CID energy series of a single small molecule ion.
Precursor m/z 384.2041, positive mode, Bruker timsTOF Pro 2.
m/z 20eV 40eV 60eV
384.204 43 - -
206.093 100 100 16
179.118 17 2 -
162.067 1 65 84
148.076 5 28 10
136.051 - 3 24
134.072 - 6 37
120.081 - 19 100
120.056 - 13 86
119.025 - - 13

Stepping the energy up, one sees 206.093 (C10H12N3O2+) lose its lead to 120.081 (C8H10N+).
1. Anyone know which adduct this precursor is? [M+H]+
2. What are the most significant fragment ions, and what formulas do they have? 206.093 C10H12N3O2+, 179.118 C10H15N2O+, 162.067 C8H8N3O+, 148.076 C9H10NO+, 136.051 C6H6N3O+, 134.072 C7H8N3+, 120.081 C8H10N+, 120.056 C6H6N3+
3. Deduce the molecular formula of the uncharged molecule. C20H25N5O3
4. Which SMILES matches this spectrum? c1(C(=O)NC)ccc(CN(C)C(=O)Nc2cccnc2N2CCOCC2)cc1
